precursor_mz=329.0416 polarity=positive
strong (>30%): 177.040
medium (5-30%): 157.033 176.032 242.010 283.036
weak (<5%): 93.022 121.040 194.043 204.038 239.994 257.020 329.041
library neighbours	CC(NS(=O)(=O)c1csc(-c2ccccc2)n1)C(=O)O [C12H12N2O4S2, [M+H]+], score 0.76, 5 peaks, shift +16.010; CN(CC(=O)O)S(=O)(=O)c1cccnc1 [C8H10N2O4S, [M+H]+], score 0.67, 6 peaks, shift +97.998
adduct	[M+H]+
formula	C10H11F3N2O5S
precursor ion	C10H12F3N2O5S+
fragments	283.036 C9H10F3N2O3S+; 242.010 C7H7F3NO3S+; 176.032 C7H5F3NO+
neutral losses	CH2O2 (formic acid (or H2O + CO)) to 283.036
smiles	CC(NS(=O)(=O)c1ccc(OCC(F)(F)F)nc1)C(=O)O
instrument	Bruker timsTOF Pro 2
collision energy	40 eV
ccs	165.6
